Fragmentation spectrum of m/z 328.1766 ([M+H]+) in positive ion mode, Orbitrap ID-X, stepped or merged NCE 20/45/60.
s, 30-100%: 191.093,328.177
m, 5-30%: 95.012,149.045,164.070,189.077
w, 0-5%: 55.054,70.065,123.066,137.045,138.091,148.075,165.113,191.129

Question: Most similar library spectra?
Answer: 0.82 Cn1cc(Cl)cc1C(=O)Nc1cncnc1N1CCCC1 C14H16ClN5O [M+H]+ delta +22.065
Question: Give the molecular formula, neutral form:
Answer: C17H21N5O2
Question: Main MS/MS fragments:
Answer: 191.093 C9H11N4O+; 164.070 C9H10NO2+; 149.045 C6H5N4O+
Question: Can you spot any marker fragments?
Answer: 70.065 = pyrrolinium (proline/pyrrolidine immonium)
Question: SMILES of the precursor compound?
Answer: COc1ccc(C)cc1NC(=O)Nc1cnc(N2CCCC2)nc1
